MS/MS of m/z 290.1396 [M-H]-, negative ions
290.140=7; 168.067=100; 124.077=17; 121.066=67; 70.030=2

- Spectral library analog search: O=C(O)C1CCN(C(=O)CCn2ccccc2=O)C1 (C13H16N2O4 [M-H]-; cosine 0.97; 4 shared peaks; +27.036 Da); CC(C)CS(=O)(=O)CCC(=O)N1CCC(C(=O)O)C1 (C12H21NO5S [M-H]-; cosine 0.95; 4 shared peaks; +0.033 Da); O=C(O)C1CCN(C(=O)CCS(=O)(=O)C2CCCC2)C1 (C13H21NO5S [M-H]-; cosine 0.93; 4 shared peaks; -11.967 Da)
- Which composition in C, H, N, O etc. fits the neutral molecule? C16H21NO4
- Product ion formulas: 168.067 C8H10NO3-, 124.077 C7H10NO-, 121.066 C8H9O-
- Hydrogen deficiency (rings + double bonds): 7
- What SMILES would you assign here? Cc1cccc(OCCC(=O)N2CCC(C(=O)O)C2)c1C
- MS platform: Bruker timsTOF Pro 2
- Collision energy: 20 eV
- Collision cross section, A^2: 175.8
